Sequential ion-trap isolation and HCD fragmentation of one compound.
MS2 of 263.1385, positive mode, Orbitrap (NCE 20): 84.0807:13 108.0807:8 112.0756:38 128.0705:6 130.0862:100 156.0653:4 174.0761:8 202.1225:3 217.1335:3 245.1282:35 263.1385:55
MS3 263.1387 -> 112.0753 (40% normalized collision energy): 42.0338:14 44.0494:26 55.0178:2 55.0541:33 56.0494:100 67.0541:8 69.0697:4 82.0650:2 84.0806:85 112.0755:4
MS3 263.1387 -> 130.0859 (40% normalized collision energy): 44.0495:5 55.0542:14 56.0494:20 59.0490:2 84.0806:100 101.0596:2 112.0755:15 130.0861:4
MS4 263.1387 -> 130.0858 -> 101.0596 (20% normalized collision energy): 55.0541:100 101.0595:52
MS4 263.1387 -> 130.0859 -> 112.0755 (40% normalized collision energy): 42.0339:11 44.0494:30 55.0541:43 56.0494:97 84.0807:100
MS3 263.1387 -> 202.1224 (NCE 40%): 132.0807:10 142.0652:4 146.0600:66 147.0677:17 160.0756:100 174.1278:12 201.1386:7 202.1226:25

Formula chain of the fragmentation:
C14H19N2O3+ -(C8H9NO2)-> C6H10NO+
C14H19N2O3+ -(C8H7NO)-> C6H12NO2+ -(CH3N)-> C5H9O2+
C14H19N2O3+ -(C8H7NO)-> C6H12NO2+ -(H2O)-> C6H10NO+
C14H19N2O3+ -(CH3NO2)-> C13H16NO+
What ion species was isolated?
[M+H]+
Composition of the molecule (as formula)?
C14H18N2O3
Suggested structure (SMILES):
Cc1cccc(NC(=O)N2CCCC(C(=O)O)C2)c1
